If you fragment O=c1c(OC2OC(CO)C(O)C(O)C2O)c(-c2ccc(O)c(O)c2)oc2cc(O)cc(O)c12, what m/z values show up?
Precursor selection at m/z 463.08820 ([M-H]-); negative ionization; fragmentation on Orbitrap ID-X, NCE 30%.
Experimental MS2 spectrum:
MAJOR (above 30% of base peak)	300.02670 301.03442
MODERATE (5-30%)	463.08728
MINOR (below 5%)	178.99834
